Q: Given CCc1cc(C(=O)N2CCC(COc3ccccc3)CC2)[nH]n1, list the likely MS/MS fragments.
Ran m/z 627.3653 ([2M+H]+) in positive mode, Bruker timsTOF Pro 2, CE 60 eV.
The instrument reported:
moderate (5-30%): m/z 98.099, 192.138, 220.148, 314.186
major (30-100%): m/z 123.056
